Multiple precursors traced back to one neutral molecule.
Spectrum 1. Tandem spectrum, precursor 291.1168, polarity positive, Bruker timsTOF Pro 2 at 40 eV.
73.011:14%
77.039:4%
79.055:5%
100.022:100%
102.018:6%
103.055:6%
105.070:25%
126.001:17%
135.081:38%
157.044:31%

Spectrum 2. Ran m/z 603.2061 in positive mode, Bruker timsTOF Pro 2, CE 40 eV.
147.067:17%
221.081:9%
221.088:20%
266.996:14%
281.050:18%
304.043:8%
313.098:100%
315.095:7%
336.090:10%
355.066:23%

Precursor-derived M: 290.1095 from 291.1168 as [M+H]+; 290.1084 from 603.2061 as [2M+Na]+.
What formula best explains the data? C15H18N2O2S
Top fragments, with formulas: from the [2M+Na]+ precursor, 313.098 C15H18N2NaO2S+
In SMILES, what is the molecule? COc1ccccc1C(C)N(C)C(=O)c1scnc1C
